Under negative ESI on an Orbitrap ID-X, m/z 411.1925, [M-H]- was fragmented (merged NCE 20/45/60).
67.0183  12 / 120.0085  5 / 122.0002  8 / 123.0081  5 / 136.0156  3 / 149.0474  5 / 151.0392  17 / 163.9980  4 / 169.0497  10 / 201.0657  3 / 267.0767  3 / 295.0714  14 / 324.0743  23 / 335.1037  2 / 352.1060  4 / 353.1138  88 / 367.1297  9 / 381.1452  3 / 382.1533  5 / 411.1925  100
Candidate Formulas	C23H28N2O5 (-0.1 ppm), C20H32ClF3O3 (+1.4 ppm), C16H34ClN4O4P (-2.0 ppm), C17H29N6O4P (+2.4 ppm), C21H33FN2OS2 (-5.0 ppm); 49 CHNOPSFCl formulas within 5 ppm
Formula	C23H28N2O5
Fragments	382.1533 C21H22N2O5-, 367.1297 C20H19N2O5-, 353.1138 C19H17N2O5-, 352.1060 C19H16N2O5-, 67.0183 C4H3O-
Rdbe	11
Smiles	CCOc1cc(C(=O)Nc2cccc(N3CCCC3=O)c2)cc(OCC)c1OCC
